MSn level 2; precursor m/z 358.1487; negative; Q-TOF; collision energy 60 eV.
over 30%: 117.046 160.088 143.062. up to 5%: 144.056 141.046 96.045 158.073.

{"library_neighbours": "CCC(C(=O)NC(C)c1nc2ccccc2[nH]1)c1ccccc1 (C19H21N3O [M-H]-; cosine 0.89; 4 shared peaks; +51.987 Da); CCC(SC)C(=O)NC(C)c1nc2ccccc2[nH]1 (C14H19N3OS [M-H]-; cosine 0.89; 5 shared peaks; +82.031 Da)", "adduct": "[M-H]-", "formula": "C18H19F2N5O", "smiles": "C#CCCC1(CCC(=O)NC(C)c2nc3ccccc3n2C(F)F)N=N1", "name": "3-[3-(but-3-yn-1-yl)-3H-diazirin-3-yl]-N-{1-[1-(difluoromethyl)-1H-1,3-benzodiazol-2-yl]ethyl}propanamide"}
